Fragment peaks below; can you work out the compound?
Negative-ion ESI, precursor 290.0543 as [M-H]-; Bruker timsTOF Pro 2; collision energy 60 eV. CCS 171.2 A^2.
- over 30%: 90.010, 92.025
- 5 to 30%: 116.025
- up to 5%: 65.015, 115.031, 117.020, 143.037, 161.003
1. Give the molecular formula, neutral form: C12H13N5S2
2. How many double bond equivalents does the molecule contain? 9
3. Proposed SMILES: CCCc1nc(CSc2ncc(C#N)c(N)n2)cs1
